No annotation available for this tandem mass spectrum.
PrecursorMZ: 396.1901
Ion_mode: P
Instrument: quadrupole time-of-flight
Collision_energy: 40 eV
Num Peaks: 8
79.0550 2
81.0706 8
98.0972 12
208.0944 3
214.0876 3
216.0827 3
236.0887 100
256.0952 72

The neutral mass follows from [M+H]+ as 396.1901 - 1.0073 = 395.1828 Da.
Q: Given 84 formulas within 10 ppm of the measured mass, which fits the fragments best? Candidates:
C13H24F3N9S +0.2 ppm, 100%
C20H24F3N3O2 +1.9 ppm, 100%
C18H21N9O2 +2.5 ppm, 100%
Candidates C20H24F3N3O2 and C18H21N9O2 explain the spectrum equally; C20H24F3N3O2 is correct (+1.9 ppm, RDBE 9).
Given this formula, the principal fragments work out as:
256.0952 C13H13F3NO+, loss of C7H12N2O
236.0887 C13H12F2NO+, loss of C7H13FN2O
98.0972 C6H12N+, loss of C14H13F3N2O2
81.0706 C6H9+, loss of C14H16F3N3O2
Explained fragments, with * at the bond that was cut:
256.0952 *C(CN1CCCC1=O)c1cccc(C(F)(F)F)c1
98.0972 *N1CC2CC1(C)C2
81.0706 *CC1CC(*)(C)C1
So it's c1ccc(C(F)(F)F)cc1C(CN1CCCC1=O)NC(=O)N1CC2CC1(C)C2, which fits C20H24F3N3O2.
